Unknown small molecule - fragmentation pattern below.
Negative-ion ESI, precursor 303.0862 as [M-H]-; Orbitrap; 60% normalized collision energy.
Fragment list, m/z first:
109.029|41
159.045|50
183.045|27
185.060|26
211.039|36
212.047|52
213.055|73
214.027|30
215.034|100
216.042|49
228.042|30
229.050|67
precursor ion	C16H15O6-
formula	C16H16O6
class	Ethers
np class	Shikimates and Phenylpropanoids / Isoflavonoids
smiles	C1c2cc(O)c(O)cc2-c2ccc(O)cc2OCC1(O)CO
name	(R)-7-(Hydroxymethyl)-7,8-dihydro-6H-dibenzo[b,d]oxocine-3,7,10,11-tetraol
reported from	Biancaea sappan, Biancaea decapetala
